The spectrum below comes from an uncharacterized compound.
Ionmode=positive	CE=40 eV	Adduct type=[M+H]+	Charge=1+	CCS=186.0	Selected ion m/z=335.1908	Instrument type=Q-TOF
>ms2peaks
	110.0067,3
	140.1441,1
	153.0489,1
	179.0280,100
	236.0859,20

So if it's [M+H]+, the molecule itself is 335.1908 - 1.0073 = 334.1835 Da.
Formula: C17H26N4OS, +2.4 ppm, RDBE 7 (one of 29 candidates at 10 ppm).
The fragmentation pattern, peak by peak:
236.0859 C11H14N3OS+, loss of C6H13N
179.0280 C8H7N2OS+, loss of C9H20N2
It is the C17H26N4OS compound drawn as Cc1nn(C)c2sc(C(=O)NCC(C)N3CCC(C)CC3)cc12.
